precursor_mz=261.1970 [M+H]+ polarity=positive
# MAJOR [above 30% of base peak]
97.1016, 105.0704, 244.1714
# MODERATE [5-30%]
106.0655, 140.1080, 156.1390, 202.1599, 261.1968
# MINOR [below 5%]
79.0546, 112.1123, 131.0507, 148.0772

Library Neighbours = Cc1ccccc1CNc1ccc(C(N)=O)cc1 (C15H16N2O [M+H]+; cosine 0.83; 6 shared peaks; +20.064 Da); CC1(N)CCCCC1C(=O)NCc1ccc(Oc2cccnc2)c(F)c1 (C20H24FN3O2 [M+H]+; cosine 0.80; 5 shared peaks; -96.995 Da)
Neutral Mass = 260.1889
Candidate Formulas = C14H29O2P (-3.0 ppm), C16H24N2O (+3.3 ppm), C15H29ClO (-3.7 ppm), C9H21FN8 (+9.2 ppm), C13H28N2OS (-9.7 ppm); 6 CHNOPSFCl formulas within 10 ppm
Formula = C16H24N2O
Fragments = 244.1714 C16H22NO+; 105.0704 C8H9+; 97.1016 C7H13+
Smiles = NC(CC(=O)NCC1CCCCC1)c1ccccc1
Name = 3-amino-N-(cyclohexylmethyl)-3-phenylpropanamide
Instrument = Bruker timsTOF Pro 2
Collision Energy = 20 eV
Ccs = 172.3
